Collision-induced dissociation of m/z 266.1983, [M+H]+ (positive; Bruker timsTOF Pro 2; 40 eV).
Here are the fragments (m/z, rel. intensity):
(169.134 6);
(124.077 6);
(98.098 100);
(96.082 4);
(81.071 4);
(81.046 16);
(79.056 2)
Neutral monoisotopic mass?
265.1903
Fragment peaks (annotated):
169.134 C9H17N2O+, 98.098 C6H12N+, 81.046 C4H5N2+
Annotation, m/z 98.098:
C6H12N+
Based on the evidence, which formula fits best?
C13H23N5O
Structure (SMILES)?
CN(C)CC1CCN(C(=O)NCc2cc[nH]n2)CC1
